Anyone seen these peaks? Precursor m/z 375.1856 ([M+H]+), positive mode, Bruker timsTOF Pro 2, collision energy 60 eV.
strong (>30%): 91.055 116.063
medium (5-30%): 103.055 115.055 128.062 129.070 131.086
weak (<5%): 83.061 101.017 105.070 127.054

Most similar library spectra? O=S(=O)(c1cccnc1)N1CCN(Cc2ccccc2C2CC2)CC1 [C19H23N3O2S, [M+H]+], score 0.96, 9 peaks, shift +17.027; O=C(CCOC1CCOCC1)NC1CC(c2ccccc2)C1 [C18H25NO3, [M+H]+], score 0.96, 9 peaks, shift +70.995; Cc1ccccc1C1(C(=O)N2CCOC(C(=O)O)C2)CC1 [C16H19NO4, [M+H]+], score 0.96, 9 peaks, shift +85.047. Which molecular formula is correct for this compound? C19H26N4O2S. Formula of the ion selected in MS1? C19H27N4O2S+. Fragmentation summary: 131.086 C10H11+; 129.070 C10H9+; 128.062 C10H8+; 116.063 C9H8+; 115.055 C9H7+; 105.070 C8H9+; 103.055 C8H7+; 91.055 C7H7+. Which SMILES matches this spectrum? Cc1nc(S(=O)(=O)N2CCN(Cc3ccccc3C3CC3)CC2)cn1C.
